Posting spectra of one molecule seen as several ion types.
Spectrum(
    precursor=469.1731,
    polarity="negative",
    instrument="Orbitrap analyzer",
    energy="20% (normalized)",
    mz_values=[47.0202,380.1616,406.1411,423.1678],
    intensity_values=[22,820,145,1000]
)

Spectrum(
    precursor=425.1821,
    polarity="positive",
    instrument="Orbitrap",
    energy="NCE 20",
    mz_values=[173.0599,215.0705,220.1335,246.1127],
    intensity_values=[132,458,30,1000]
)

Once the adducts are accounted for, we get 424.1749 from 469.1731 as [M+HCOO]-, 424.1748 from 425.1821 as [M+H]+.
formula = C22H24N4O5
fragments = from the [M+HCOO]- precursor, 423.1678 C22H23N4O5-; 406.1411 C22H20N3O5-; 380.1616 C21H22N3O4-
smiles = COc1ccc(C2C(C(=O)Nc3cccc(C(=O)NC(N)=O)c3)CCC(=O)N2C)cc1
